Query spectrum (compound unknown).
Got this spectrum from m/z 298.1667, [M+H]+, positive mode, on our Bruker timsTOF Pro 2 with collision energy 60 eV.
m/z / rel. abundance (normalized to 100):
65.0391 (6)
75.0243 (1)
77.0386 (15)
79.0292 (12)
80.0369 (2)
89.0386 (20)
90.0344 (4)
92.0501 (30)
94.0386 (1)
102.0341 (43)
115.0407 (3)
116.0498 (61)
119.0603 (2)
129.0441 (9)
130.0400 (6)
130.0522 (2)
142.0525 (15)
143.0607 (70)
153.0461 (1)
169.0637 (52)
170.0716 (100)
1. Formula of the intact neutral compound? C16H19N5O
2. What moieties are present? amide, secondary amine, aniline nitrogen, benzene ring, piperazine
3. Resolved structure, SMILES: CC1CNCCN1C(=O)c1cccc(Nc2cnccn2)c1
